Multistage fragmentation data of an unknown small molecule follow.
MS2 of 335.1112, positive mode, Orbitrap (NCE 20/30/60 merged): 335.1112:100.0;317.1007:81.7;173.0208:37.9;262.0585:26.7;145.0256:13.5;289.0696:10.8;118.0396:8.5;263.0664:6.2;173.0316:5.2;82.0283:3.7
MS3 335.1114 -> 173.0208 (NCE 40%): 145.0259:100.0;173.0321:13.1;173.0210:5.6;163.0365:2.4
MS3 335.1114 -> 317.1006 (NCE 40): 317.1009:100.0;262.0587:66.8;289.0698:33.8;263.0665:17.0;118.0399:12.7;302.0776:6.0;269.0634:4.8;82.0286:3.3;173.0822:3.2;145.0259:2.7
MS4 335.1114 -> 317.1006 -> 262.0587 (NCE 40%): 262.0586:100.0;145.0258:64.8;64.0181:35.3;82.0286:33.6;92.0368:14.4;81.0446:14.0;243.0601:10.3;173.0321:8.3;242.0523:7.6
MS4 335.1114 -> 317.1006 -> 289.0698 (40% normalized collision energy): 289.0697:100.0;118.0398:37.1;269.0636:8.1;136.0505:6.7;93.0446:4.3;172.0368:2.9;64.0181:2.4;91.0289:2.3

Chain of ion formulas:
C16H14F3N4O+ -(C8H10N4)-> C8H4F3O+
C16H14F3N4O+ -(H2O)-> C16H12F3N4+ -(C3H5N)-> C13H7F3N3+
C16H14F3N4O+ -(H2O)-> C16H12F3N4+ -(C2H4)-> C14H8F3N4+
{"adduct": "[M+H]+", "formula": "C16H13F3N4O", "smiles": "CCc1nc2c(NC(=O)c3ccc(C(F)(F)F)cc3)cccn2n1", "name": "N-{2-ETHYL-[1,2,4]TRIAZOLO[1,5-A]PYRIDIN-8-YL}-4-(TRIFLUOROMETHYL)BENZAMIDE"}
